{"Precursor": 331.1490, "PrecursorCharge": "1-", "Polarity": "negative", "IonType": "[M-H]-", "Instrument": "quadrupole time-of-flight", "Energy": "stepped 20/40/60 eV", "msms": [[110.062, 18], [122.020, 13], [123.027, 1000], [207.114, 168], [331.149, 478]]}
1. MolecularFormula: C18H24N2O2S
2. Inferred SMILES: Cc1ccc(SC2(C(=O)NC3CCC(=O)NC3)CCCC2)cc1
